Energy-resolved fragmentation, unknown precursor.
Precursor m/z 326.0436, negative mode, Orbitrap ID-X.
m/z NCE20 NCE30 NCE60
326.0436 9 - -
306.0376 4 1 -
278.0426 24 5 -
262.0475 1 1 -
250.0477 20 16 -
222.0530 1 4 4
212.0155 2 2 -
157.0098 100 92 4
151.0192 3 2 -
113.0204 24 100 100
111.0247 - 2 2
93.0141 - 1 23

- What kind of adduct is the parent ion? [M-H]-
- Which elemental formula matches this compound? C15H9F4NO3
- Compound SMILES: O=C(COC(=O)c1ccc(F)cc1F)Nc1cc(F)cc(F)c1
